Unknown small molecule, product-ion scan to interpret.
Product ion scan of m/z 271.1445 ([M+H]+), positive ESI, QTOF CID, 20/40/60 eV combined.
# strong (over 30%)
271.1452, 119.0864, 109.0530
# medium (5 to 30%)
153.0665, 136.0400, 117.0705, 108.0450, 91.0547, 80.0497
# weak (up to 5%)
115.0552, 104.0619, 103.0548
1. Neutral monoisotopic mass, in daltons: 270.1368
2. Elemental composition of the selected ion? C16H19N2O2+
3. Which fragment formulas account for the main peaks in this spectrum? 136.0400 C7H6NO2+; 119.0864 C9H11+; 109.0530 C6H7NO+; 91.0547 C7H7+; 80.0497 C5H6N+
4. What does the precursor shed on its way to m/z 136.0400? C9H13N
5. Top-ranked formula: C16H18N2O2
6. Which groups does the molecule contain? amide, benzene ring, pyridine
7. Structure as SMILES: Cc1ccccc1CCNC(=O)c1ccn(C)c(=O)c1
8. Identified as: 1-methyl-N-[2-(2-methylphenyl)ethyl]-2-oxo-1,2-dihydropyridine-4-carboxamide
